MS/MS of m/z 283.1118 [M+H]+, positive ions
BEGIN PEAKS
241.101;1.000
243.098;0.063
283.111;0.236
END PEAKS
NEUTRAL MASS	282.1038
CANDIDATE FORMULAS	C8H13F3N6O2 (-2.4 ppm), C13H18N2O3S (+2.5 ppm), C11H23O4PS (-3.3 ppm), C11H20FO5P (+4.6 ppm), C14H19O4P (+8.6 ppm); 30 CHNOPSFCl formulas within 10 ppm
FORMULA	C13H18N2O3S
FRAGMENTS	241.101 C11H17N2O2S+
NEUTRAL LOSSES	C2H2O (ketene) to 241.101
SMILES	CC(=O)N1CCCN(S(=O)(=O)c2ccccc2)CC1
INSTRUMENT	Bruker timsTOF Pro 2
COLLISION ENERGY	20 eV
CCS	157.1
